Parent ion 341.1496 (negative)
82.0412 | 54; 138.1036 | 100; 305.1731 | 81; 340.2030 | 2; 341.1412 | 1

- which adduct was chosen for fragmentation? [M+Cl]-
- Top-ranked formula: C14H22N6O2
- Which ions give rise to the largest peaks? 305.1731 C14H21N6O2-, 138.1036 C7H12N3-, 82.0412 C3H4N3-
- Rings/DBs: 7
- Which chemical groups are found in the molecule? methoxy, urea, pyrazole
- Output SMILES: COCCn1cc(NC(=O)Nc2ccnn2CC(C)C)cn1
- Instrument: Bruker timsTOF Pro 2
- Which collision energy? stepped 20/40/60 eV
- Collision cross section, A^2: 255.7
